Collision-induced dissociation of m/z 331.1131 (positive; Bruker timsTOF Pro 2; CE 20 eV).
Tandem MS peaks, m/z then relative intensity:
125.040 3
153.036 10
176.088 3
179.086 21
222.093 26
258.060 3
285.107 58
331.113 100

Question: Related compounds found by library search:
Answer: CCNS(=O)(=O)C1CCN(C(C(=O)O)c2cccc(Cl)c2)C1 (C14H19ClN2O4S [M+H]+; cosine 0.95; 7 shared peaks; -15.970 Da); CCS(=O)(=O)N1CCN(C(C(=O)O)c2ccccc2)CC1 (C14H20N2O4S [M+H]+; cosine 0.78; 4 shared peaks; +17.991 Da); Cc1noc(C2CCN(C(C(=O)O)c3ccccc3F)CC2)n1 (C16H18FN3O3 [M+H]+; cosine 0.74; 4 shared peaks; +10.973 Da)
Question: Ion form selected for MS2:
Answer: [M+H]+
Question: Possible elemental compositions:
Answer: C14H19FN2O4S (+2.6 ppm), C25H14O (+4.1 ppm), C12H27O4PS2 (-9.1 ppm); 75 CHNOPSFCl formulas within 10 ppm
Question: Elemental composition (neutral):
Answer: C14H19FN2O4S
Question: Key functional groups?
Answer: carboxylic acid; tertiary amine; sulfonamide; benzene ring; pyrrolidine; aryl fluoride
Question: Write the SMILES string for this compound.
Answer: CCNS(=O)(=O)C1CCN(C(C(=O)O)c2ccccc2F)C1
Question: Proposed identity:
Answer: 2-[3-(ethylsulfamoyl)pyrrolidin-1-yl]-2-(2-fluorophenyl)acetic acid
